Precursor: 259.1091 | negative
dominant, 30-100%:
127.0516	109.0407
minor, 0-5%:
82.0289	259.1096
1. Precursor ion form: [M-H]-
2. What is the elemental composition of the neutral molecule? C14H16N2O3
3. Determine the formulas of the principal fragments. 127.0516 C5H7N2O2-, 109.0407 C5H5N2O-
4. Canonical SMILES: O=C1CCC(NC(=O)CCc2ccccc2)C(=O)N1
5. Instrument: Bruker timsTOF Pro 2
6. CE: 20/40/60 eV combined
7. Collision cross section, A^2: 164.9
